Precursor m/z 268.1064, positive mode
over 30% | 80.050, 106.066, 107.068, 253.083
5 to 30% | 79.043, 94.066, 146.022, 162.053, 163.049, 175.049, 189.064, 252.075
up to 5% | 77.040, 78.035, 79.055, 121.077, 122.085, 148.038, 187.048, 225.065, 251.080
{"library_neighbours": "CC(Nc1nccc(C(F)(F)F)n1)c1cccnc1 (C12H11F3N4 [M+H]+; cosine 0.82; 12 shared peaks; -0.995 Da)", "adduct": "[M+H]+", "candidate_formulas": "C8H10FN9O (-0.4 ppm), C8H18N3O5P (+2.7 ppm), C13H12F3N3 (+3.0 ppm), C7H15ClFN7O (-7.3 ppm), C10H16F3N3S (-9.7 ppm); 20 CHNOPSFCl formulas within 10 ppm", "formula": "C13H12F3N3", "name": "N-[1-(pyridin-4-yl)ethyl]-5-(trifluoromethyl)pyridin-2-amine", "smiles": "CC(Nc1ccc(C(F)(F)F)cn1)c1ccncc1", "instrument": "Bruker timsTOF Pro 2", "collision_energy": "40 eV", "ccs": "161.7"}
